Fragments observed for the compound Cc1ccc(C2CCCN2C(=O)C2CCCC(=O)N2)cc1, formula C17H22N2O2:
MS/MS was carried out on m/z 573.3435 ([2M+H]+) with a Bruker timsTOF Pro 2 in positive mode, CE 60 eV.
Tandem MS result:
intense, 30-100%: m/z 98.0596 [C5H8NO+] 145.1014 [C11H13+] 162.1278 [C11H16N+]
moderate, 5-30%: m/z 70.0655 [C4H8N+] 287.1743 [C17H23N2O2+]
faint, 0-5%: m/z 105.0715 [C8H9+] 143.0857 [C11H11+]
